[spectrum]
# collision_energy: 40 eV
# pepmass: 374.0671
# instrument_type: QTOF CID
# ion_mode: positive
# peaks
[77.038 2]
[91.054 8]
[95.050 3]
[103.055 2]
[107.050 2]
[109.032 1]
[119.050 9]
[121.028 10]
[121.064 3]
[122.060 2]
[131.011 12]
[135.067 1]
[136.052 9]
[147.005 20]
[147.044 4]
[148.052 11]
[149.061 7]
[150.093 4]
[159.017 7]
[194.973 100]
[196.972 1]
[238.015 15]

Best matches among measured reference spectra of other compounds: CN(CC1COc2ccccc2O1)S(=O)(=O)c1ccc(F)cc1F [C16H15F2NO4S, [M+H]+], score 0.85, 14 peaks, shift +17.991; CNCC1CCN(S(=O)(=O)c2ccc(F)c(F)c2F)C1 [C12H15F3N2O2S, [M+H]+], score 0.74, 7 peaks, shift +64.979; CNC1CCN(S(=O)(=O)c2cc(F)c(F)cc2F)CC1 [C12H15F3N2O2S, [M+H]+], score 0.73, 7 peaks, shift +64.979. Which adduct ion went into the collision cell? [M+H]+. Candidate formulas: C16H14F3NO4S (+0.7 ppm), C15H12F4N3O2P (-1.3 ppm), C17H13FN3O4P (-7.9 ppm), C9H15ClF2N7O3P (-8.7 ppm), C17H13ClFN5S (+9.1 ppm); 146 CHNOPSFCl formulas within 10 ppm. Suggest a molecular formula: C16H14F3NO4S. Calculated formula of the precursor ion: C16H15F3NO4S+. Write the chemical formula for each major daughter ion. 238.015 C8H7F3NO2S+, 194.973 C6H2F3O2S+, 148.052 C9H8O2+, 131.011 C6H2F3+, 121.028 C7H5O2+. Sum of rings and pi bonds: 9. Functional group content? sulfonamide, benzene ring, aryl fluoride. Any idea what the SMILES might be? CN(CC1COc2ccccc2O1)S(=O)(=O)c1ccc(F)c(F)c1F.
